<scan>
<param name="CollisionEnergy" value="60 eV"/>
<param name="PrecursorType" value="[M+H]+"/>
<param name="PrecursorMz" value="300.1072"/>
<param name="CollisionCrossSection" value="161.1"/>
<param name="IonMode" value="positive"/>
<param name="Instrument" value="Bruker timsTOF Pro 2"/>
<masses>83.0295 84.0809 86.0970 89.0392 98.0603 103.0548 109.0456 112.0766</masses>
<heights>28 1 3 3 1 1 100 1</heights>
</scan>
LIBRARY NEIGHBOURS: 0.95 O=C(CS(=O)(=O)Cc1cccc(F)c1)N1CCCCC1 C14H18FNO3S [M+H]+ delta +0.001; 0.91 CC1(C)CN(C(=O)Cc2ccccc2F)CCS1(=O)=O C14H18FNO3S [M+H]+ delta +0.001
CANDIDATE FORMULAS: C8H18ClN5O5 (+0.9 ppm), C14H18FNO3S (+2.6 ppm), C13H21Cl2F2N (-6.6 ppm); 33 CHNOPSFCl formulas within 10 ppm
FORMULA: C14H18FNO3S
PRECURSOR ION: C14H19FNO3S+
FRAGMENTS: 109.0456 C7H6F+, 86.0970 C5H12N+
DIAGNOSTIC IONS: 109.0456 = fluorobenzyl
RDBE: 6
GROUPS: amide; sulfone; benzene ring; aryl fluoride
SMILES: CCN(C(=O)CS(=O)(=O)Cc1cccc(F)c1)C1CC1
